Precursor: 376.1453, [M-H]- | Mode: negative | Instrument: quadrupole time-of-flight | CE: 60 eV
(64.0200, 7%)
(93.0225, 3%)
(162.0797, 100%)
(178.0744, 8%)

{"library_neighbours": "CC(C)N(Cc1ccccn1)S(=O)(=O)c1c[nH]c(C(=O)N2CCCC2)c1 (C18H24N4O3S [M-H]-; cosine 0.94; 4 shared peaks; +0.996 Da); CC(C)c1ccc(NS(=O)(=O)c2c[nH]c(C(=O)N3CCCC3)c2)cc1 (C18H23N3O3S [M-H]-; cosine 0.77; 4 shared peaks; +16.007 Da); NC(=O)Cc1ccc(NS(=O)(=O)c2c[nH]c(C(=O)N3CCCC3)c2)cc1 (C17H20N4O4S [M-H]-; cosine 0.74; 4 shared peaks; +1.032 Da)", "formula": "C17H23N5O3S", "fragments": "64.0200 C4H2N-", "groups": "amide, sulfonamide, pyrrolidine, imidazole", "smiles": "Cn1ccnc1CN(C1CC1)S(=O)(=O)c1c[nH]c(C(=O)N2CCCC2)c1"}
